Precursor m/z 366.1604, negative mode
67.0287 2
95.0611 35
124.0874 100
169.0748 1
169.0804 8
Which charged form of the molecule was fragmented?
[M+HCOO]-
Formulas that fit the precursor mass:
C15H23N5OS (-0.4 ppm), C9H22F3N5O4 (-0.6 ppm), C7H22ClF2N9O (+5.6 ppm), C11H23N5O6 (-8.2 ppm); 25 CHNOPSFCl formulas within 10 ppm
What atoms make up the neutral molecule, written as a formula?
C15H23N5OS
Fragment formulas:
169.0804 C8H13N2S-; 124.0874 C6H10N3-; 95.0611 C5H7N2-
Structure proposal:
CCc1cc(CNC(=O)NCc2csc(C(C)(C)C)n2)[nH]n1
Instrument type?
Bruker timsTOF Pro 2
Which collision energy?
60 eV
Collision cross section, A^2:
199.2
